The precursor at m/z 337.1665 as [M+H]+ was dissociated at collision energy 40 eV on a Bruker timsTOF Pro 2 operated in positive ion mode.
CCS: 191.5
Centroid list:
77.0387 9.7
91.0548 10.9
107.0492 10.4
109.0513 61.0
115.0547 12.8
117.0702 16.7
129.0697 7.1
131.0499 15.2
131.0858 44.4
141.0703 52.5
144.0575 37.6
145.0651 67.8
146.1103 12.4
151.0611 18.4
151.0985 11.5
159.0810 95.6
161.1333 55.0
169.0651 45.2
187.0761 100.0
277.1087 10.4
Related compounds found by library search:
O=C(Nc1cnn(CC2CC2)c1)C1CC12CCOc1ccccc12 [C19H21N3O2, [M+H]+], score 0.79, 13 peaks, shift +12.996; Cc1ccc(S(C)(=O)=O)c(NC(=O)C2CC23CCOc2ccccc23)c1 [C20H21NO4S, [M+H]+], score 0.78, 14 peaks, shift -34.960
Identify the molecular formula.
C19H20N4O2
Can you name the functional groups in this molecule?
amide; nitrile; benzene ring; pyrazole
Identify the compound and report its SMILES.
CC(C)n1cc(C#N)c(NC(=O)C2CC23CCOc2ccccc23)n1
